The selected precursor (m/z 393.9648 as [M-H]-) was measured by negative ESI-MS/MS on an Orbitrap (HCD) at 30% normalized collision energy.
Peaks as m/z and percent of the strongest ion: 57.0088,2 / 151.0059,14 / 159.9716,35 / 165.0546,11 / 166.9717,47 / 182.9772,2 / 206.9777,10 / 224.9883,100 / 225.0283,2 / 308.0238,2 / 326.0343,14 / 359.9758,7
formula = C16H11Cl2N3OS2
groups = amide; aniline nitrogen; benzene ring; thiophene; aryl chloride
smiles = O=C(NNC(=S)Nc1ccc(Cl)cc1)c1sc2ccccc2c1Cl
